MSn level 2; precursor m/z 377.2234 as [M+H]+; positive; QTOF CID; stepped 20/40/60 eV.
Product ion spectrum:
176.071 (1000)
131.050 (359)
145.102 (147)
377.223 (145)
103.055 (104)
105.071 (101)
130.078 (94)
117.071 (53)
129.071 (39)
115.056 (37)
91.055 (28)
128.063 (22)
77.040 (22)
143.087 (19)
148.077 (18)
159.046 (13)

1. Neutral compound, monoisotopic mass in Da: 376.2151
2. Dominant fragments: 176.071 C10H10NO2+; 145.102 C11H13+; 131.050 C9H7O+; 105.071 C8H9+; 103.055 C8H7+
3. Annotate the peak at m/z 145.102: C11H13+
4. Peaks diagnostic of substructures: 91.055 = benzyl/tropylium, 77.040 = phenyl
5. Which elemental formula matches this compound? C24H28N2O2
6. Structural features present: amide, benzene ring
7. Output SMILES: Cc1ccccc1C1CC(N(C(=O)c2ccc(CCC(N)=O)cc2)C2CC2)C1
